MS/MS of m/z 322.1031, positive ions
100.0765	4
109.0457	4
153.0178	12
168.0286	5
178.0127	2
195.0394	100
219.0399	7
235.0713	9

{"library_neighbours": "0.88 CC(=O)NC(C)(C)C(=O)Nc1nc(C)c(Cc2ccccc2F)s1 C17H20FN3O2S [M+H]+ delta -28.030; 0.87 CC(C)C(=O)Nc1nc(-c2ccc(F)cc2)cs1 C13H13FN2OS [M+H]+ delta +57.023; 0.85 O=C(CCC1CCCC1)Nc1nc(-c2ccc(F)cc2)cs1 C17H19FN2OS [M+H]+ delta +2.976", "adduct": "[M+H]+", "neutral_mass": "321.0947", "formula": "C15H16FN3O2S", "smiles": "CC(=O)NC(C)(C)C(=O)Nc1nc(-c2ccc(F)cc2)cs1", "instrument": "Bruker timsTOF Pro 2", "collision_energy": "40 eV", "ccs": "176.2"}
